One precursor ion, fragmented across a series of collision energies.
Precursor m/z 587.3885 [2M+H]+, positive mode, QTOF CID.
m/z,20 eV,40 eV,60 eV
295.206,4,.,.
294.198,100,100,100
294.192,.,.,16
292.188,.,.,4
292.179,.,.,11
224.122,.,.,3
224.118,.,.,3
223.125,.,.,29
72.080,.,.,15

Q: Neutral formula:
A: C16H24FN3O
Q: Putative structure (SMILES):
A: CCN1CCN(c2ccc(C(=O)NC(C)C)cc2F)CC1
